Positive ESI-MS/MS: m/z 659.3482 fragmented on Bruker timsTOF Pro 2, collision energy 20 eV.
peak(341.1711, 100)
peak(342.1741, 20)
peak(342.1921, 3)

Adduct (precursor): [2M+Na]+. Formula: C15H22N6O2. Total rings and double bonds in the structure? 8.
